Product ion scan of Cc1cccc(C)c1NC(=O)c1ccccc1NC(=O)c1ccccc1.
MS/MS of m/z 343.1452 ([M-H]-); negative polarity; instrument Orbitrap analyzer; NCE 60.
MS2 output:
**major [>30%]** 120.0818
**moderate [5-30%]** 41.9982, 92.0504, 118.0298, 194.0613, 196.0769
**minor [<5%]** 206.0976, 247.0882
